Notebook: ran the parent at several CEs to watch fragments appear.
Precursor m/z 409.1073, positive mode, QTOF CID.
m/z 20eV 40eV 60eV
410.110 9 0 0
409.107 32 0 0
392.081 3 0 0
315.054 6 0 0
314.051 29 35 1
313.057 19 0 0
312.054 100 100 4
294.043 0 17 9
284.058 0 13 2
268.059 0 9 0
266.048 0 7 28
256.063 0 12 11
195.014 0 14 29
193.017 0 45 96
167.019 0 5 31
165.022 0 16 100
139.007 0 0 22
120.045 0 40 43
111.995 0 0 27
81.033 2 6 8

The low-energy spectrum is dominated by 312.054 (C16H11ClN3O2+), the high-energy spectrum by 165.022 (C8H6ClN2+).
- Ion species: [M+H]+
- From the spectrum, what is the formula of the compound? C21H17ClN4O3
- Proposed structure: O=C(NCc1ccco1)c1ccccc1NCc1cc(=O)n2cc(Cl)ccc2n1
- Name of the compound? 2-[({7-chloro-4-oxo-4H-pyrido[1,2-a]pyrimidin-2-yl}methyl)amino]-N-[(furan-2-yl)methyl]benzamide
